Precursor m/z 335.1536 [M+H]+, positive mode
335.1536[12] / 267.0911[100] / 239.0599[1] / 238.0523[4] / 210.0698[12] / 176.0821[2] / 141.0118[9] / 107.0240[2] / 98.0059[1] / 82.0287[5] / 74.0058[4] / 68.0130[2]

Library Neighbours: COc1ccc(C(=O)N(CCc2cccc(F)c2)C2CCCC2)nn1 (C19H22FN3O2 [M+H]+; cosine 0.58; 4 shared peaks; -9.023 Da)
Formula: C16H22N4O2S
Groups: thioether; pyrimidine
Smiles: CCCc1nc(SC2CCCC2)c2c(=O)n(C)c(=O)n(C)c2n1
Instrument: Orbitrap ID-X
Collision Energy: merged NCE 20/30/60
